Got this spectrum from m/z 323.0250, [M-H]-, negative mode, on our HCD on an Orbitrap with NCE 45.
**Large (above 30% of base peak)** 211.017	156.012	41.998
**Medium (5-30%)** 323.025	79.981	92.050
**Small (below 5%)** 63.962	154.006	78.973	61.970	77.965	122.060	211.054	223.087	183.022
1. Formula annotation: C14H13ClN2O3S
2. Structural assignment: NS(=O)(=O)c1ccc(CNC(=O)c2ccccc2Cl)cc1
